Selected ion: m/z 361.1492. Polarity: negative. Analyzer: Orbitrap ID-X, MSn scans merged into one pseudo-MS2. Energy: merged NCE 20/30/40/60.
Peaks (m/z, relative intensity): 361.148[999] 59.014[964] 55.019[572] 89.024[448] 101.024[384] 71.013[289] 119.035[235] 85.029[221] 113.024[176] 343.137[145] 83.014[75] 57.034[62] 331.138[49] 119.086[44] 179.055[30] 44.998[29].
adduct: [M-H]-
formula: C16H26O9
fragments: 101.024 C4H5O3-, 89.024 C3H5O3-, 71.013 C3H3O2-, 59.014 C2H3O2-, 55.019 C3H3O-
diagnostic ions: 113.024 = hexuronic-acid or hexose ring fragment, 59.014 = acetate or sugar cross-ring ion
class: Prenol lipids / Terpene glycosides
smiles: CC1=C(COC2OC(CO)C(O)C(O)C2O)C(C(CO)C(=O)O)CC1
